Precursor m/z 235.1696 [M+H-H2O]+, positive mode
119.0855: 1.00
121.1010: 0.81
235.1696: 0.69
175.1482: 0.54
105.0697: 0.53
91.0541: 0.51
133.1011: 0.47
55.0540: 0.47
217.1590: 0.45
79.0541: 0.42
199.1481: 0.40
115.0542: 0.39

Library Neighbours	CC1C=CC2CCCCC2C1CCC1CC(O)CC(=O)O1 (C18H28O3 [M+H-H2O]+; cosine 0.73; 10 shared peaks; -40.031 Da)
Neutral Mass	252.1725
Candidate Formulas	C8H24N6OS (-1.4 ppm), C15H24O3 (+1.4 ppm), C13H26F2S (+2.2 ppm), C12H25FO4 (-3.2 ppm), C10H25ClN4O (+4.8 ppm)
Formula	C15H24O3
Fragments	175.1482 C13H19+, 121.1010 C9H13+, 119.0855 C9H11+, 105.0697 C8H9+, 91.0541 C7H7+
Neutral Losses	C2H4O2 (acetic acid) to 175.1482
Class	Fatty Acyls / Fatty acids and conjugates
Groups	carboxylic acid, ketone
Smiles	C=C(C=CC(CCC(=O)O)C(C)C)CCC(C)=O
Instrument	Orbitrap ID-X, MSn scans merged into one pseudo-MS2
Collision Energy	NCE 20/30/40/60 merged
